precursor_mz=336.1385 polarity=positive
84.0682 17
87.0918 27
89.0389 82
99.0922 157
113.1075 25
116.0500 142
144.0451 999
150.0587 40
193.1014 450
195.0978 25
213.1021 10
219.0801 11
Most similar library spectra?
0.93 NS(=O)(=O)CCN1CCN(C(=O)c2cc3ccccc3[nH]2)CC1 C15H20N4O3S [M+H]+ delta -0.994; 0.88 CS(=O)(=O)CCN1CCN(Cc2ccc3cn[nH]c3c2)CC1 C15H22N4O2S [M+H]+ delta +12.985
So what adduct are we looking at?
[M+H]+
What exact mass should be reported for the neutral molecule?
335.1304
Candidate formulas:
C9H21N9OS2 (+0.5 ppm), C11H16F3N7O2 (-1.6 ppm), C16H21N3O3S (+2.6 ppm); 59 CHNOPSFCl formulas within 10 ppm
Which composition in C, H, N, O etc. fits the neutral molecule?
C16H21N3O3S
Can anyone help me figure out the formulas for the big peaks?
150.0587 C5H12NO2S+; 144.0451 C9H6NO+; 116.0500 C8H6N+; 99.0922 C5H11N2+
Output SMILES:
CS(=O)(=O)CCN1CCN(C(=O)c2cc3ccccc3[nH]2)CC1
Which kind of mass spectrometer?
Bruker timsTOF Pro 2
Which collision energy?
40 eV
CCS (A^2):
185.2
